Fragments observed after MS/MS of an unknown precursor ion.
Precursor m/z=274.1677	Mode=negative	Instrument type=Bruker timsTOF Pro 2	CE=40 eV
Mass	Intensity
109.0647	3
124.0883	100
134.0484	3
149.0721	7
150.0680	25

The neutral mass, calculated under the [M-H]- assumption, is 274.1677 + 1.0073 = 275.1750 Da.
There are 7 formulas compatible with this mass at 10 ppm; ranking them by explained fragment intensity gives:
C14H21N5O +1.3 ppm, 100%
C11H22FN5O2 -2.8 ppm, 95%
C12H26N3O2P -4.7 ppm, 77%
C13H26ClN3O -5.3 ppm, 77%
C13H25NO5 +6.2 ppm, 75%
Since C14H21N5O explains more fragment intensity than any rival, it was chosen (+1.3 ppm, RDBE 7).
Reading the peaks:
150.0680 C7H8N3O-, loss of C7H12N2
149.0721 C8H9N2O-, loss of C6H11N3
124.0883 C6H10N3-, loss of C8H10N2O
Pretty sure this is N-[3-(propan-2-yl)-1H-pyrazol-5-yl]-2-(1,3,5-trimethyl-1H-pyrazol-4-yl)acetamide, C14H21N5O, SMILES Cc1nn(C)c(C)c1CC(=O)Nc1cc(C(C)C)n[nH]1.
